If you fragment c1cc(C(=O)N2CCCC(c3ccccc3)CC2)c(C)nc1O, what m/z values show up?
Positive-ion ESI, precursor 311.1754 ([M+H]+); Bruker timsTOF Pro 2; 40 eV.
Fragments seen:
1) 136.0398 ... 100
2) 108.0447 ... 27
3) 176.1439 ... 25
4) 138.0555 ... 13
5) 91.0549 ... 9
6) 131.0859 ... 6
7) 117.0704 ... 6
8) 118.0291 ... 5
9) 105.0704 ... 5
10) 80.0499 ... 4
11) 93.0339 ... 4
12) 311.1749 ... 3
13) 174.1280 ... 3
Collision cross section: 269.0
